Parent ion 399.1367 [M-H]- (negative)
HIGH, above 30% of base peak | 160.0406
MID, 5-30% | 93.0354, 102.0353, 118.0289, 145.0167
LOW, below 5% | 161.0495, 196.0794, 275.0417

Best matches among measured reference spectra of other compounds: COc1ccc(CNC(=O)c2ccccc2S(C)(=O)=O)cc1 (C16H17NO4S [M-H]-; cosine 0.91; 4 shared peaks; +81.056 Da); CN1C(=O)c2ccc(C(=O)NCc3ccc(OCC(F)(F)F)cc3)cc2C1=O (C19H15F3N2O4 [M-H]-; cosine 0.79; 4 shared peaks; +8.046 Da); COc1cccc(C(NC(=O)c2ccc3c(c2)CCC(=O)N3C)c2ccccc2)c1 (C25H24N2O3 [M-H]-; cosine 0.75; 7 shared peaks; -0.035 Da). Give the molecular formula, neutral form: C24H20N2O4. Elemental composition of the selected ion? C24H19N2O4-. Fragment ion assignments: 160.0406 C9H6NO2-, 145.0167 C8H3NO2-, 118.0289 C7H4NO-, 102.0353 C7H4N-, 93.0354 C6H5O-. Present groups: amide, imide, methoxy, benzene ring. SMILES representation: COc1ccccc1C(NC(=O)c1ccc2c(c1)C(=O)N(C)C2=O)c1ccccc1. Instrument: Bruker timsTOF Pro 2. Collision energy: 60 eV. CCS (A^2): 203.9.
